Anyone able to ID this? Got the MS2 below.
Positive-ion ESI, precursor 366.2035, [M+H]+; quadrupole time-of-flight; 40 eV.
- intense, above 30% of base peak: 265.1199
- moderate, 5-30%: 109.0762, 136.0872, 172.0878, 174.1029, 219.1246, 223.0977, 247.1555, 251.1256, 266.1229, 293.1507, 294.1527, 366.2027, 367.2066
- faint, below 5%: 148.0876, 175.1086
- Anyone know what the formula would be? C19H23N7O
- Any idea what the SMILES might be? Cc1nc(C(=O)N(C)C)nc(N2CCC(Nc3ccnc(C#N)c3)C2)c1C
